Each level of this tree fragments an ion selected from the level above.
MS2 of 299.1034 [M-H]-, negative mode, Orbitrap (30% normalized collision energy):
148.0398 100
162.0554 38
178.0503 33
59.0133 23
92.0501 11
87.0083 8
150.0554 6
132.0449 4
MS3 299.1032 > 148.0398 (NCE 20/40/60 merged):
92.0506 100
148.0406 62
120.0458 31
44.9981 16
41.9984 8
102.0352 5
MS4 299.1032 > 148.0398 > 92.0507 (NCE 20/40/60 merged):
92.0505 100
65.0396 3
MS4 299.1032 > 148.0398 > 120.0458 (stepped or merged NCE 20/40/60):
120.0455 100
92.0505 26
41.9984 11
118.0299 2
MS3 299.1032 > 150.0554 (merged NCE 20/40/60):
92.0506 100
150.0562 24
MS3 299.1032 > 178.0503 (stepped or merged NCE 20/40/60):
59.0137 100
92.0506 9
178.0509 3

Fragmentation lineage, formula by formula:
C16H15N2O4- -(C8H9NO2)-> C8H6NO2- -(C2O2)-> C6H6N-
C16H15N2O4- -(C8H9NO2)-> C8H6NO2- -(CO)-> C7H6NO-
C16H15N2O4- -(C8H7NO2)-> C8H8NO2-
C16H15N2O4- -(C7H7NO)-> C9H8NO3-
Q: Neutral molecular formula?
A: C16H16N2O4
Q: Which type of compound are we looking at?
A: Benzene and substituted derivatives
Q: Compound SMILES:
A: O=C(Nc1ccccc1)C(O)C(O)C(=O)Nc1ccccc1
Q: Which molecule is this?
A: 2,3-dihydroxy-N,N'-diphenylbutanediamide
